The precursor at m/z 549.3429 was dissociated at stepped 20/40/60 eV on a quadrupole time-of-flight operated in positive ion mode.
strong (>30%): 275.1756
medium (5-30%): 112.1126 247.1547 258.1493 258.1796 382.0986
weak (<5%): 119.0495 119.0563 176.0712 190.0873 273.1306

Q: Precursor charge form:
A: [2M+H]+
Q: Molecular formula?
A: C16H22N2O2
Q: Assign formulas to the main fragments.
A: 275.1756 C16H23N2O2+; 258.1493 C16H20NO2+; 190.0873 C11H12NO2+; 176.0712 C10H10NO2+; 112.1126 C7H14N+
Q: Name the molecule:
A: 1-[1-(2,3-dihydro-1-benzofuran-3-carbonyl)piperidin-3-yl]ethan-1-amine
Q: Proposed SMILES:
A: C(C)(N)C1CCCN(C(=O)C2COc3ccccc32)C1
